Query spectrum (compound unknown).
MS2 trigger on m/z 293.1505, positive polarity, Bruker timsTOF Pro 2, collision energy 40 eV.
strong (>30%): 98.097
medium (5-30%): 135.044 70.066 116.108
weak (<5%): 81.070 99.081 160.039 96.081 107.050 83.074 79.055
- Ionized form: [M+H]+
- Computed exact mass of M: 292.1423
- Formula, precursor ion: C15H21N2O4+
- Which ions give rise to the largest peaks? 135.044 C8H7O2+, 116.108 C6H14NO+, 98.097 C6H12N+, 81.070 C6H9+, 70.066 C4H8N+
- Interpret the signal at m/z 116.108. C6H14NO+
- What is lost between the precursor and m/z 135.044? C7H14N2O2
- Empirical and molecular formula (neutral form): C15H20N2O4
- Anyone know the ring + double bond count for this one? 7
- Contained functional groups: carboxylic acid; alcohol; urea; benzene ring; piperidine
- Enter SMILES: CC1C(O)CCCN1C(=O)NCc1cccc(C(=O)O)c1
- What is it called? rac-3-({[(2R,3R)-3-hydroxy-2-methylpiperidine-1-carbonyl]amino}methyl)benzoic acid
